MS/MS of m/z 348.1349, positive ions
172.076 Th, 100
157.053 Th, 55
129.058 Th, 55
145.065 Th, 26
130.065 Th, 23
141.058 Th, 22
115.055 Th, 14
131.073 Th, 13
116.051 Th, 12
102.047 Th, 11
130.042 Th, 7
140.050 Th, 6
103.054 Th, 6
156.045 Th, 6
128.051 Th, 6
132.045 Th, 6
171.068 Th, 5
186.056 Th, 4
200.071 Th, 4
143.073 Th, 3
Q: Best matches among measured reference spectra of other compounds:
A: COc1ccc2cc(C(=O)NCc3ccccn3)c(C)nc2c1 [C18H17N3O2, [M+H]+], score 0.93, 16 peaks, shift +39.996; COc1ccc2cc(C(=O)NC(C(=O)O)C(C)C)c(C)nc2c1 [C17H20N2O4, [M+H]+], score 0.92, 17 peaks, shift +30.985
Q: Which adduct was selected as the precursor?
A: [M+H]+
Q: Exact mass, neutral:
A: 347.1270
Q: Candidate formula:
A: C20H17N3O3
Q: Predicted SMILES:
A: COc1ccc2cc(C(=O)Nc3ccc4c(c3)C(=O)NC4)c(C)nc2c1
Q: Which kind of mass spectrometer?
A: Bruker timsTOF Pro 2
Q: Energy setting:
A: 60 eV
Q: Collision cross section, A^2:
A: 184.3
